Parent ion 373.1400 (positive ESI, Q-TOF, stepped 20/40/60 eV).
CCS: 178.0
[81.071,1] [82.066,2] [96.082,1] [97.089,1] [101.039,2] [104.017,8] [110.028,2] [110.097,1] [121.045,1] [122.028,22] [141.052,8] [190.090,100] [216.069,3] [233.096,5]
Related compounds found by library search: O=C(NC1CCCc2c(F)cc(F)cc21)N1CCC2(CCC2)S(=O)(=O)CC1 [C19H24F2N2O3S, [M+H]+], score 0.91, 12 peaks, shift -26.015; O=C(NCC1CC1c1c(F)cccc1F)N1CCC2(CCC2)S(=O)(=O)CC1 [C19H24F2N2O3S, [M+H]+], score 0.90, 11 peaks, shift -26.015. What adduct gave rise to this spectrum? [M+H]+. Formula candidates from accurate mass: C17H22F2N2O3S (+2.2 ppm), C22H19F3O2 (-2.7 ppm), C8H21F4N6O4P (+7.8 ppm), C12H21ClN10S (-8.8 ppm), C11H21FN4O9 (+9.3 ppm); 110 CHNOPSFCl formulas within 10 ppm. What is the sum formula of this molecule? C17H22F2N2O3S. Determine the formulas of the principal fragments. 190.090 C8H16NO2S+, 122.028 C3H8NO2S+, 104.017 C3H6NOS+. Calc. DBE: 7. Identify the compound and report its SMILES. c1(C(C)NC(=O)N2CCC3(CCC3)S(=O)(=O)CC2)cccc(F)c1F.
